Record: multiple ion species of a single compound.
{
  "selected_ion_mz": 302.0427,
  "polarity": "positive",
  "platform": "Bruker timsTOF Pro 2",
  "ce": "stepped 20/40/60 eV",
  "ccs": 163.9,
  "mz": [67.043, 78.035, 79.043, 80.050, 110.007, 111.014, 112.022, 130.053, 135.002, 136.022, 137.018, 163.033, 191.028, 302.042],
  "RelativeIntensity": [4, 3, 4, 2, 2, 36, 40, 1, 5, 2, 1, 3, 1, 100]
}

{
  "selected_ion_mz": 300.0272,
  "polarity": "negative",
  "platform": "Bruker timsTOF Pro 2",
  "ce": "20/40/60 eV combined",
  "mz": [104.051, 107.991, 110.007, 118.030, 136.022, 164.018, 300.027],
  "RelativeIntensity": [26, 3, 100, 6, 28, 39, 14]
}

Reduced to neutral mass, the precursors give 301.0354 from 302.0427 as [M+H]+, 301.0345 from 300.0272 as [M-H]-.
1. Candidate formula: C14H11N3OS2
2. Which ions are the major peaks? from the [M+H]+ precursor, 135.002 C6H3N2S+; 112.022 C5H6NS+; 111.014 C5H5NS+; 79.043 C5H5N+; 67.043 C4H5N+
3. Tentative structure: N#Cc1ccsc1N1CCC(Sc2ccncc2)C1=O
